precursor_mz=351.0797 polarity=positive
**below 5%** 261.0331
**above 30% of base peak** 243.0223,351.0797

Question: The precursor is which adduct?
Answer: [M+H]+
Question: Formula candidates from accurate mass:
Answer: C10H18Cl2F2N4O3 (+0.1 ppm), C19H14N2O3S (-0.3 ppm), C17H16FO5P (+1.4 ppm), C20H7FN6 (+2.3 ppm), C13H17Cl2FN4O2 (+3.3 ppm); 64 CHNOPSFCl formulas within 5 ppm
Question: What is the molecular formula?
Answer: C19H14N2O3S
Question: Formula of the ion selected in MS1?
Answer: C19H15N2O3S+
Question: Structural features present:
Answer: ester, benzene ring, pyridine, furan, thiophene
Question: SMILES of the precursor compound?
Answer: Cc1cccc(OC(=O)c2sc3nc(-c4ccco4)ccc3c2N)c1
Question: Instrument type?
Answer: Orbitrap ID-X
Question: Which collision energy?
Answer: NCE 20
